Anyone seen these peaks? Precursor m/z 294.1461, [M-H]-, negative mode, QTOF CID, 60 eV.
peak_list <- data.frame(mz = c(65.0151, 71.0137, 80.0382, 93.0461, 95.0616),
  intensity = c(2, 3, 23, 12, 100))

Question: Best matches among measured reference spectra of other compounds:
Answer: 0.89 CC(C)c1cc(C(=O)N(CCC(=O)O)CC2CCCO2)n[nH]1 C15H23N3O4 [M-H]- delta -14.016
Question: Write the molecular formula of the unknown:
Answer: C14H21N3O4
Question: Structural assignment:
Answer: C1(CN(CCC(=O)O)C(=O)c2cc(CC)[nH]n2)CCCO1
